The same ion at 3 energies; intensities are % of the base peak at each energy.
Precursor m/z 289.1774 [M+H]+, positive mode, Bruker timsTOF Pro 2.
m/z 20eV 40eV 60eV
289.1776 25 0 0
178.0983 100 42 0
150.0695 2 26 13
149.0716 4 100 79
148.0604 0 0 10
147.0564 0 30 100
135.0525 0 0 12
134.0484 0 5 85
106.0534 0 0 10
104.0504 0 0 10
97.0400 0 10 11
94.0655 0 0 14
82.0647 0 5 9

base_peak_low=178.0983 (C9H12N3O+); base_peak_high=147.0564 (C8H7N2O+)
1. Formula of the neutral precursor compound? C14H20N6O
2. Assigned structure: CCn1c(C)nnc1CN1CCCC1c1ccc(O)nn1
